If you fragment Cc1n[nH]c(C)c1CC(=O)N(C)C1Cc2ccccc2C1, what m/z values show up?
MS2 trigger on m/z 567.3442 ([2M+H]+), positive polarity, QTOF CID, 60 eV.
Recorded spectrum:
109.0767|65
115.0535|2
117.0702|55
137.0715|30
148.1128|26
168.1142|20
284.1759|100
